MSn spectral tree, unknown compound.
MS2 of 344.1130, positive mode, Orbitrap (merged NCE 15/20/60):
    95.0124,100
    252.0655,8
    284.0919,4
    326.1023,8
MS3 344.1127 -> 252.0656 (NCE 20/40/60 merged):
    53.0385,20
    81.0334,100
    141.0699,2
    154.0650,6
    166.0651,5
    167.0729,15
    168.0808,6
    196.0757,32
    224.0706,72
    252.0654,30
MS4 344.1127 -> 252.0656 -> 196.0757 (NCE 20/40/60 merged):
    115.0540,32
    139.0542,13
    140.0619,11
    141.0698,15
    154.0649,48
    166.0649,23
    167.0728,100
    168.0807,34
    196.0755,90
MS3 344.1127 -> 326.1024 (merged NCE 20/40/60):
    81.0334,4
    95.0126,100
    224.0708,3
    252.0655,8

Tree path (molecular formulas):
C18H18NO6+ -(C3H8O3)-> C15H10NO3+ -(C2O2)-> C13H10NO+
C18H18NO6+ -(H2O)-> C18H16NO5+
Adduct	[M+H]+
Formula	C18H17NO6
Smiles	CCOC(=O)CN1C(=O)C(O)(CC(=O)c2ccco2)c2ccccc21
